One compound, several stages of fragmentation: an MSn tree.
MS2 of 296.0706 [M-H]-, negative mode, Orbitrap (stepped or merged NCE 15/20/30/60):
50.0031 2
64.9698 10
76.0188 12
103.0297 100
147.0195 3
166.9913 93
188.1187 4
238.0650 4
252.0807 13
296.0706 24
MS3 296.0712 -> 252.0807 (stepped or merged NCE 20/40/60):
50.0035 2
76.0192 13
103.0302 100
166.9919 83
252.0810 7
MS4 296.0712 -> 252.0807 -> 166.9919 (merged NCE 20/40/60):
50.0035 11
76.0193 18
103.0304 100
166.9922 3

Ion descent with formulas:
C12H14N3O4S- -(CO2)-> C11H14N3O2S- -(C5H11N)-> C6H3N2O2S-
formula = C12H15N3O4S
smiles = CC(C)CN(CC(=O)O)S(=O)(=O)c1cncc(C#N)c1
